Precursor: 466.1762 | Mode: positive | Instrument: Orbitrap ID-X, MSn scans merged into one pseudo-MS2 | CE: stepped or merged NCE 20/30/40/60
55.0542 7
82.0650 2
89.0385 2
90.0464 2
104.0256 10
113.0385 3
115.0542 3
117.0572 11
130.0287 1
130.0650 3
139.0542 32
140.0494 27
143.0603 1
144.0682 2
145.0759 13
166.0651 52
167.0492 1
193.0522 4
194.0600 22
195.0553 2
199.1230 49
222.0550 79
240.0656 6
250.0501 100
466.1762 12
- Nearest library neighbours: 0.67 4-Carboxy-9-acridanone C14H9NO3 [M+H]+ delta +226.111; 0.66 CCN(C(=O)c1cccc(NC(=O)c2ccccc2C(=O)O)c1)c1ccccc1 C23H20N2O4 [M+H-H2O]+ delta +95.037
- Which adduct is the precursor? [M+H]+
- Predicted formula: C28H23N3O4
- Main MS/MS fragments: 250.0501 C15H8NO3+; 222.0550 C14H8NO2+; 166.0651 C12H8N+
- Inferred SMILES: c12ccccc1C(=O)N(c1cccc(C(=O)N3CCC(C4C(=O)Nc5ccccc54)CC3)c1)C2=O
